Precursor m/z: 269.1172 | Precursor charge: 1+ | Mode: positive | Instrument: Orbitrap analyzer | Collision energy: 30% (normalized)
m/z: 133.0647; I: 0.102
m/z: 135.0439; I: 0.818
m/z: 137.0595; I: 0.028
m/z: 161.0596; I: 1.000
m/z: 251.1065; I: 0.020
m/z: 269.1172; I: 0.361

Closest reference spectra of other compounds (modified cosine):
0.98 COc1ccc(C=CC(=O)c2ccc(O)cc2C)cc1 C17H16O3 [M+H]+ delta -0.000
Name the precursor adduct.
[M+H]+
Neutral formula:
C17H16O3
Diagnostic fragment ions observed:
135.0439 = methylenedioxybenzyl or methoxybenzoyl
What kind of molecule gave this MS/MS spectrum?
Linear 1,3-diarylpropanoids / Chalcones and dihydrochalcones
Connectivity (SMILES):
COc1ccc(C=CC(=O)c2ccc(OC)cc2)cc1
Name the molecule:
4,4'-Dimethoxychalcone
